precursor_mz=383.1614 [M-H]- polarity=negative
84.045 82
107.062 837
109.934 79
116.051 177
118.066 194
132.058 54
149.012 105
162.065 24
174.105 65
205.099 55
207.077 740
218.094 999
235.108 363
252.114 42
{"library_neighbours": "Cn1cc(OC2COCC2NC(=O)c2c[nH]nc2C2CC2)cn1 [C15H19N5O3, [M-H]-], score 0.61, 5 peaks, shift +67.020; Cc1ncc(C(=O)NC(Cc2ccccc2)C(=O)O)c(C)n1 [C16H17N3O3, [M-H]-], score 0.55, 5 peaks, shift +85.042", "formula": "C21H24N2O5", "smiles": "C1COc2ccc(NC(=O)CN(CC)C(=O)Cc3ccc(OC)cc3)cc2O1", "instrument": "Bruker timsTOF Pro 2", "collision_energy": "40 eV", "ccs": "202.4"}
